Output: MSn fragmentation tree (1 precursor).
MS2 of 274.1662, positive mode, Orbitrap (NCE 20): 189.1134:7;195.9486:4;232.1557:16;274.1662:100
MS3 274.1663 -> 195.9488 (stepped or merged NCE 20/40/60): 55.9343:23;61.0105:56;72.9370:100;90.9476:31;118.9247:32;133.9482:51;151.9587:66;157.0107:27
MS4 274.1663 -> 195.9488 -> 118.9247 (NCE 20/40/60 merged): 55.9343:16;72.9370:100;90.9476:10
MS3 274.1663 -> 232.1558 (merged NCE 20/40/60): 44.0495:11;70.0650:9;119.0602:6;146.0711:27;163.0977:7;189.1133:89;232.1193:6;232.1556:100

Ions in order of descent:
C14H20N5O+ -(C2H2O)-> C12H18N5+
Question: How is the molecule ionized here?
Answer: [M+H]+
Question: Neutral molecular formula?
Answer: C14H19N5O
Question: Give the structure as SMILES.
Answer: CC(=O)N1CCN(c2ncnc3[nH]c(C)c(C)c23)CC1
